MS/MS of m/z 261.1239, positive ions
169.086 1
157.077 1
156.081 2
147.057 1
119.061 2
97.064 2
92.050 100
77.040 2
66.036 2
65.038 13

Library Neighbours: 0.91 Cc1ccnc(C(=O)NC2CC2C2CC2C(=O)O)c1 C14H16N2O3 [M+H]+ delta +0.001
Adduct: [M+H-H2O]+
Formula: C14H18N2O4
Smiles: Cc1cccc(C(=O)NCC2(C(=O)O)CCOCC2)n1
Instrument: Bruker timsTOF Pro 2
Collision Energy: 60 eV
Ccs: 158.6
